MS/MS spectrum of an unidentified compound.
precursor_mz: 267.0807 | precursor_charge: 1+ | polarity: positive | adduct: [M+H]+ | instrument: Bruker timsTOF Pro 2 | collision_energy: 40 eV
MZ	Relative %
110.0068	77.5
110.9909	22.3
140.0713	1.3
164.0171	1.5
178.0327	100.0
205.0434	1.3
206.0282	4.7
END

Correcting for [M+H]+, the parent compound comes out at 267.0807 - 1.0073 = 266.0734 Da.
32 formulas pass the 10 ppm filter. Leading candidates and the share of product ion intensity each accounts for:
C7H9F3N6O2 -1.8 ppm, 89%
C12H14N2O3S +3.4 ppm, 100%
C10H11FN6S -5.9 ppm, 86%
C9H12F2N2O5 +7.5 ppm, 100%
C5H14F3N4O3P -8.0 ppm, 97%
Spectrum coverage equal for C12H14N2O3S and C9H12F2N2O5. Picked C12H14N2O3S, +3.4 ppm, RDBE 7.
Interpreting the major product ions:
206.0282 C10H8NO2S+, loss of C2H7NO
178.0327 C9H8NOS+, loss of C3H7NO2
Fragmentation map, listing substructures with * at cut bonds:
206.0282 *C(=O)Cc1nc(-c2cccs2)oc1C
178.0327 *Cc1nc(-c2cccs2)oc1C
Everything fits N-(2-hydroxyethyl)-2-[5-methyl-2-(thiophen-2-yl)-1,3-oxazol-4-yl]acetamide, C12H14N2O3S, SMILES Cc1oc(-c2cccs2)nc1CC(=O)NCCO.
